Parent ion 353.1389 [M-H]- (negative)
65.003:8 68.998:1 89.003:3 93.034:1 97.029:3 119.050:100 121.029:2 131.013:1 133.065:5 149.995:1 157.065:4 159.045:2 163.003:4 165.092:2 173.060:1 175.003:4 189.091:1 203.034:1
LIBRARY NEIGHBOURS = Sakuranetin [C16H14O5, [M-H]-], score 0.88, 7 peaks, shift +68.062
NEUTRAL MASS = 354.1467
FORMULA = C21H22O5
PRECURSOR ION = C21H21O5-
FRAGMENTS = 163.003 C8H3O4-; 157.065 C11H9O-; 133.065 C9H9O-; 119.050 C8H7O-
CLASS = Flavonoids / Flavans
NP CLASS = Shikimates and Phenylpropanoids; Flavonoids; Flavanones
SMILES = COc1cc(O)c(CC=C(C)C)c2c1C(=O)CC(c1ccc(O)cc1)O2
NAME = Isoxanthohumol(Sophora)
INSTRUMENT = Orbitrap ID-X
COLLISION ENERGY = 60% (normalized)
